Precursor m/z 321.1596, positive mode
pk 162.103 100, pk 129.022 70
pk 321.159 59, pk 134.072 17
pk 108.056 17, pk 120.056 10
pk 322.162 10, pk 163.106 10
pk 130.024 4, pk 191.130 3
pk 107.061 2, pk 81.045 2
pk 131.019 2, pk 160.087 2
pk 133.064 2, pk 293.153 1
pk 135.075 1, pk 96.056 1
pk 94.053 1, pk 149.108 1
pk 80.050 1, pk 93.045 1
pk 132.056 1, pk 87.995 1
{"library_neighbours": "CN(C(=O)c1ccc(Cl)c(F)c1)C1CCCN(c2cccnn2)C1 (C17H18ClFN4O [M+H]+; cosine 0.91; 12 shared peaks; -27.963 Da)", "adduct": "[M+H]+", "neutral_mass": "320.1516", "candidate_formulas": "C20H20N2O2 (-0.5 ppm), C15H21ClN6 (+2.2 ppm), C13H17FN8O (+4.3 ppm), C8H23F2N6O3P (-4.4 ppm), C9H23ClF2N6O2 (-4.9 ppm); 35 CHNOPSFCl formulas within 10 ppm", "formula": "C15H21ClN6", "precursor_ion": "C15H22ClN6+", "fragments": "162.103 C9H12N3+; 134.072 C7H8N3+; 129.022 C5H6ClN2+; 120.056 C6H6N3+; 108.056 C5H6N3+", "groups": "tertiary amine; piperidine; pyrazole; aryl chloride", "smiles": "CN(Cc1c(Cl)cnn1C)C1CCCN(c2cccnn2)C1", "instrument": "Bruker timsTOF Pro 2", "collision_energy": "20/40/60 eV combined"}
